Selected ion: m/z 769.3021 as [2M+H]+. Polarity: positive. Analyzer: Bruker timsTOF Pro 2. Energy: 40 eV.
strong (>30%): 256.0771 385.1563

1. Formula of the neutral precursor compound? C21H21FN2O4
2. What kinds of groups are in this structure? carboxylic acid; amide; benzene ring; piperidine; aryl fluoride
3. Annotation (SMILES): Cc1cc(F)cc(C(=O)Nc2ccc(C(=O)N3CCC(C(=O)O)CC3)cc2)c1
